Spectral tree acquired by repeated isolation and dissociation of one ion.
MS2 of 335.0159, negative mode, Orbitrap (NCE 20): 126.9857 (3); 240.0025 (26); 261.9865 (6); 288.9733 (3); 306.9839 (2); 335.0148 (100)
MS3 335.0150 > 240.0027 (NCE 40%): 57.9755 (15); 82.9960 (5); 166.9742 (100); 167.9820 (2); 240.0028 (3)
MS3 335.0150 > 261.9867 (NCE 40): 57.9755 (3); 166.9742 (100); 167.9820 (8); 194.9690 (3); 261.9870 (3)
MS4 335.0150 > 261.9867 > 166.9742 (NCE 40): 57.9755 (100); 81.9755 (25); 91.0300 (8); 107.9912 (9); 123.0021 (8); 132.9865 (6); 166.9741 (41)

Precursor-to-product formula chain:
C14H11N2O4S2- -(C5H3O2)-> C9H8N2O2S2-
C14H11N2O4S2- -(C3H5O2)-> C11H6N2O2S2- -(C5H3O2)-> C6H3N2S2-
Q: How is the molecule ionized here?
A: [M-H]-
Q: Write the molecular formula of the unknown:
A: C14H12N2O4S2
Q: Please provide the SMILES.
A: CCOC(=O)c1sc(NC(=O)c2ccco2)c(SC#N)c1C
